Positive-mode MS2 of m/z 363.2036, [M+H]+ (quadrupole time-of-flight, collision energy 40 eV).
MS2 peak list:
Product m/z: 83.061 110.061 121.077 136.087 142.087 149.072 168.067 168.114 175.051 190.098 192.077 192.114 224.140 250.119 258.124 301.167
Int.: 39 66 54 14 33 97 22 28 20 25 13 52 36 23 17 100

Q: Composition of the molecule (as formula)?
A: C18H26N4O4
Q: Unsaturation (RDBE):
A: 8
Q: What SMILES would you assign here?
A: COCCN1C(=O)CC(C(=O)NCC2=CCCOC2)C1c1nccn1C
